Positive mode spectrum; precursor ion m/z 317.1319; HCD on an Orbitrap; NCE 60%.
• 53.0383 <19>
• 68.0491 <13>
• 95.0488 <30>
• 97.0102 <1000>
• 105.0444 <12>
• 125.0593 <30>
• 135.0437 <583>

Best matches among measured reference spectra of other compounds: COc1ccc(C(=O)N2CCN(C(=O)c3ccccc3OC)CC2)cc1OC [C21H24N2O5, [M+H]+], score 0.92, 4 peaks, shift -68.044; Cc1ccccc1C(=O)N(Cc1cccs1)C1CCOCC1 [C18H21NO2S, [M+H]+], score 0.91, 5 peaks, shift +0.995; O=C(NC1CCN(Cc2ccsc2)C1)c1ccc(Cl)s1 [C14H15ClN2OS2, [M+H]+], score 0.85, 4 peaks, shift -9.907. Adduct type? [M+H]+. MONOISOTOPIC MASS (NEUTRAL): 316.1245. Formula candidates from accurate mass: C17H20N2O2S (+0.2 ppm), C25H16 (-1.8 ppm), C12H21ClN6S (+2.9 ppm), C12H15F3N6O (-4.2 ppm); 26 CHNOPSFCl formulas within 5 ppm. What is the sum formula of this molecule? C17H20N2O2S. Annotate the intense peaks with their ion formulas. 135.0437 C8H7O2+; 97.0102 C5H5S+; 95.0488 C6H7O+. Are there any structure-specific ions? 135.0437 = methylenedioxybenzyl or methoxybenzoyl. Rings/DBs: 9. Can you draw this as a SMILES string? COc1ccc(C(=O)NC2CCN(Cc3ccsc3)C2)cc1.
